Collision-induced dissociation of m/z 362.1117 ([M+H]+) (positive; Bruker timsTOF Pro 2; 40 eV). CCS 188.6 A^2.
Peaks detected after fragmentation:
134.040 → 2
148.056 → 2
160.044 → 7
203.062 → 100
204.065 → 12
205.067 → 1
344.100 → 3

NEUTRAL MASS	361.1038
CANDIDATE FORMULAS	C18H14F3N3O2 (+1.7 ppm), C18H20NO5P (-9.7 ppm), C10H24ClN5O3S2 (+9.7 ppm); 102 CHNOPSFCl formulas within 10 ppm
FORMULA	C18H14F3N3O2
FRAGMENTS	160.044 C9H5FN2+
SMILES	c1c(F)cccc1-n1nc(C(=O)Nc2ccc(OC(F)F)cc2)cc1C
